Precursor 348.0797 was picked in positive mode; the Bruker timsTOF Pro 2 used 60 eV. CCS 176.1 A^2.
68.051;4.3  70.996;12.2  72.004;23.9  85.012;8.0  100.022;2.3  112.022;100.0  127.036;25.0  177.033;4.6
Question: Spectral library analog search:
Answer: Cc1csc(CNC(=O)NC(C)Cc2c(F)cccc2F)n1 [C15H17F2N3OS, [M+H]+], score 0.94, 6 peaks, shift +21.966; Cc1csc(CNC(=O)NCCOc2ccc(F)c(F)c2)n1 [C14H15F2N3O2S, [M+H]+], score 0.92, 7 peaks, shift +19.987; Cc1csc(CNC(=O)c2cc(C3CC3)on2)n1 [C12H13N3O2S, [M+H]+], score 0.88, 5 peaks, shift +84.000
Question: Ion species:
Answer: [M+H]+
Question: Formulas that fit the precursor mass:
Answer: C19H13N3O2S (-1.2 ppm), C14H13F4N3OS (+2.5 ppm), C9H22N3O5PS2 (-4.1 ppm), C11H14FN5O5S (+7.1 ppm); 101 CHNOPSFCl formulas within 10 ppm
Question: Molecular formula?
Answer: C14H13F4N3OS
Question: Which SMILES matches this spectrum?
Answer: Cc1csc(CNC(=O)NC(c2ccc(F)cc2)C(F)(F)F)n1
